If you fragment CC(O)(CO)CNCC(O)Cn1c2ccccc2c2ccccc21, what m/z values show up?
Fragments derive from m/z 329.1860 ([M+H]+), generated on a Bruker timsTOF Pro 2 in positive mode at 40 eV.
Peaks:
206.0966 [16][C15H12N+] 194.0968 [7][C14H12N+] 191.0734 [3][C14H9N+] 180.0815 [100][C13H10N+] 168.0807 [2][C12H10N+] 167.0724 [2]
Collision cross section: 171.5
